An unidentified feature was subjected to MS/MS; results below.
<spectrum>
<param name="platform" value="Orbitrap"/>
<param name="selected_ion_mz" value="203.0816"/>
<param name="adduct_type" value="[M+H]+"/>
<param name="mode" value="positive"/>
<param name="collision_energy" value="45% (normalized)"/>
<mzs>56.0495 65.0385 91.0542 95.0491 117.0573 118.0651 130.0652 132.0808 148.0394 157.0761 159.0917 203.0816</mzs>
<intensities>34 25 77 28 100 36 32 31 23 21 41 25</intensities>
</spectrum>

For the [M+H]+ case the neutral comes to 203.0816 - 1.0073 = 202.0743 Da.
5 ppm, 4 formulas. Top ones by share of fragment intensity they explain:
C11H10N2O2 +0.5 ppm, 100%
C8H14ClF3 +3.5 ppm, 0%
C6H13F3N2S -4.1 ppm, 8%
C6H11ClN6 +4.7 ppm, 13%
Annotation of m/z 159.0917 as C10H11N2+ requires C11H10N2O2; C6H11ClN6 cannot supply it.
The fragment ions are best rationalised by C11H10N2O2 (delta +0.5 ppm, RDBE 8).
What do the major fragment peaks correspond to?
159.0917 C10H11N2+, loss of carbon dioxide (CO2)
157.0761 C10H9N2+, loss of formic acid (or H2O + CO) (CH2O2)
95.0491 C6H7O+, loss of C5H4N2O
Fragment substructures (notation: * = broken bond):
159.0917 *c1ccc(-n2cc(C)cn2)cc1
157.0761 *c1ccc(-n2cc(C)cn2)cc1
Annotation: Cc1cnn(-c2ccc(C(=O)O)cc2)c1, C11H10N2O2
